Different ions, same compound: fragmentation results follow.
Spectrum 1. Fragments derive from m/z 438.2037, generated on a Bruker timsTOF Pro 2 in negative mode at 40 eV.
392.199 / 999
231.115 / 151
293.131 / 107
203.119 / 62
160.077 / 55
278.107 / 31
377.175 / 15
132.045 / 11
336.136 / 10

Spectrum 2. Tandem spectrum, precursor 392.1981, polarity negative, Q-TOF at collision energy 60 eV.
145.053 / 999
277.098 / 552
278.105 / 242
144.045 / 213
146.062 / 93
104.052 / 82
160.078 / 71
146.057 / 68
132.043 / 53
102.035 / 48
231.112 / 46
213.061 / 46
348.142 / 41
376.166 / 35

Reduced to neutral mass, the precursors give 393.2055 from 438.2037 as [M+HCOO]-; 393.2054 from 392.1981 as [M-H]-.
FORMULA	C23H27N3O3
FRAGMENTS	from the [M-H]- precursor, 277.098 C17H13N2O2-, 146.062 C9H8NO-, 145.053 C9H7NO-, 144.045 C9H6NO-, 104.052 C7H6N-
SMILES	CCC(C)NC(=O)c1cccc(CNC(=O)c2ccc3c(c2)NC(=O)C3(C)C)c1
NAME	N-({3-[(butan-2-yl)carbamoyl]phenyl}methyl)-3,3-dimethyl-2-oxo-2,3-dihydro-1H-indole-6-carboxamide
